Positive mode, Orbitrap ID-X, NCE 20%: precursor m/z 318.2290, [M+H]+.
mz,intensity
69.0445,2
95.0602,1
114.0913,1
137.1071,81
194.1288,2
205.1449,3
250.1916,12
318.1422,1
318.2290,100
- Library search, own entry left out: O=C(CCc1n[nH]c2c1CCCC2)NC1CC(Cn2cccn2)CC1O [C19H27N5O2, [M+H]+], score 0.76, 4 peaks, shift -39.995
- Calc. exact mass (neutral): 317.2216
- Formula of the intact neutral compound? C17H27N5O
- For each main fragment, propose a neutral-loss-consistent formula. 250.1916 C14H24N3O+, 137.1071 C8H13N2+
- Resolved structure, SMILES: CC(C)c1cnn(C)c1CNC1CC(Cn2ccnc2)CC1O
